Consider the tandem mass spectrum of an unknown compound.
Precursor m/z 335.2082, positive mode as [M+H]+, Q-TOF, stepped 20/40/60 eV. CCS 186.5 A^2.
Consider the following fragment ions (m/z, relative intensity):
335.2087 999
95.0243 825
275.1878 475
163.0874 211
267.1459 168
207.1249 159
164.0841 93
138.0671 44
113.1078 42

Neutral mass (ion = [M+H]+): 335.2082 - 1.0073 = 334.2009 Da.
Elemental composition C17H26N4O3 (+1.3 ppm, RDBE 7), picked from 20 formulas within 10 ppm.
How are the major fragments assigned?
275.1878 C15H23N4O+, loss of acetic acid (C2H4O2)
267.1459 C12H19N4O3+, loss of C5H8
207.1249 C10H15N4O+, loss of C7H12O2
164.0841 C8H10N3O+, loss of C9H17NO2
163.0874 C9H11N2O+, loss of C8H16N2O2
138.0671 C6H8N3O+, loss of C11H19NO2
113.1078 C6H13N2+, loss of C11H14N2O3
95.0243 C4H3N2O+, loss of C13H24N2O2
Bond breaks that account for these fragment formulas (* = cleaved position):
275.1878 *C(C)N1CCN(C(=O)c2ccnn2C2CCCC2)CC1
267.1459 *n1nccc1C(=O)N1CCN(C(C)CC(=O)O)CC1
207.1249 *C(C)N1CCN(C(=O)c2ccnn2*)CC1
163.0874 *C(=O)c1ccnn1C1CCCC1
Which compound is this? 3-[4-(1-cyclopentyl-1H-pyrazole-5-carbonyl)piperazin-1-yl]butanoic acid, C17H26N4O3, SMILES CC(CC(=O)O)N1CCN(C(=O)c2ccnn2C2CCCC2)CC1.
Any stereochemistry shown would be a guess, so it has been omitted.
